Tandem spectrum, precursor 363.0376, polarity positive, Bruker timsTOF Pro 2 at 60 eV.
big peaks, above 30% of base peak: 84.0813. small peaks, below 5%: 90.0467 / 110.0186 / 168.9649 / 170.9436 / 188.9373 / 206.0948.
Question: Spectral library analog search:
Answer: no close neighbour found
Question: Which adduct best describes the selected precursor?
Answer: [M+H]+
Question: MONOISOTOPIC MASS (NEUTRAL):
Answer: 362.0300
Question: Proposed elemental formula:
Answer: C13H19BrN2O3S
Question: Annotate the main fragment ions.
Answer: 168.9649 C7H6Br+, 90.0467 C7H6+, 84.0813 C5H10N+
Question: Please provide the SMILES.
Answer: COc1cc(C)c(Br)cc1S(=O)(=O)NC1CCCNC1
